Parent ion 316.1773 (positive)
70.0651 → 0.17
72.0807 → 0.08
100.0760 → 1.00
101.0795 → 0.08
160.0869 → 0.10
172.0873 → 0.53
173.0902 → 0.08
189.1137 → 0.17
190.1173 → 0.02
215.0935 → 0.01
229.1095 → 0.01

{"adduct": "[M+H]+", "formula": "C16H21N5O2", "diagnostic_ions": "100.0760 = methylene-morpholinium", "smiles": "C(Cc1nc(-c2ccccc2)n[nH]1)NC(=O)C1CN(C)CCO1", "instrument": "Bruker timsTOF Pro 2", "collision_energy": "40 eV", "ccs": "171.7"}
